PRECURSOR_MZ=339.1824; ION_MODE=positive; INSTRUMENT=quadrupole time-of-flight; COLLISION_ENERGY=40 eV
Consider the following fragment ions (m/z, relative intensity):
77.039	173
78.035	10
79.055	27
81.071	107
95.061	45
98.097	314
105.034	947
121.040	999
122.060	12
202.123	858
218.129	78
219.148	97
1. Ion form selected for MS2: [M+H]+
2. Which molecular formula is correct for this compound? C19H22N4O2
3. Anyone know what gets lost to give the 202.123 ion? C6H7N3O
4. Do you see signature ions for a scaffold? 105.034 = benzoyl, 77.039 = phenyl
5. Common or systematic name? 2-[(phenylformamido)methyl]-N-(pyridin-3-yl)piperidine-1-carboxamide
6. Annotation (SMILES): c1cncc(NC(=O)N2CCCCC2CNC(=O)c2ccccc2)c1
